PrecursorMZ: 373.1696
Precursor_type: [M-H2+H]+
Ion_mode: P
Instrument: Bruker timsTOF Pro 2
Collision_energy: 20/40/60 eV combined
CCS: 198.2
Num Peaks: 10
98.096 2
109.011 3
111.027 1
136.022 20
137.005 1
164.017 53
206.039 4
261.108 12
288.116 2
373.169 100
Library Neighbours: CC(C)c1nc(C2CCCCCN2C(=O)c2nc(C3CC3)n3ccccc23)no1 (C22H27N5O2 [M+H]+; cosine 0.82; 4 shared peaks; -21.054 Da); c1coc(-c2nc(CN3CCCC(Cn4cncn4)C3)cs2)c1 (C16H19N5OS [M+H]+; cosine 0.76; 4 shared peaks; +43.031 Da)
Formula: C19H26N4O2S
Precursor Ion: C19H25N4O2S+
Fragments: 261.108 C14H17N2OS+, 164.017 C8H6NOS+, 136.022 C7H6NS+
Groups: amide, secondary amine, thiophene
Smiles: CC(C)c1nc(C2CCCCCN2C(=O)c2cc3c(s2)CCNC3)no1
